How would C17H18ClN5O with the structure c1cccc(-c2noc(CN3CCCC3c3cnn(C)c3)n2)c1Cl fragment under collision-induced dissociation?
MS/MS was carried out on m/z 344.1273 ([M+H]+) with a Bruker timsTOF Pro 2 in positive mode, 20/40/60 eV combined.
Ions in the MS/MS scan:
82.0653 : 2 [C5H8N+] / 93.0573 : 3 [C6H7N+] / 94.0652 : 7 [C6H8N+] / 95.0606 : 81 [C5H7N2+] / 108.0812 : 4 [C7H10N+] / 120.0688 : 3 [C7H8N2+] / 133.0766 : 5 [C8H9N2+] / 135.0923 : 51 [C8H11N2+] / 153.0219 : 3 [C7H6ClN2+] / 164.1190 : 100 [C9H14N3+] / 262.0745 : 5 [C13H13ClN3O+]
Ion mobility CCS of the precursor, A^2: 180.5
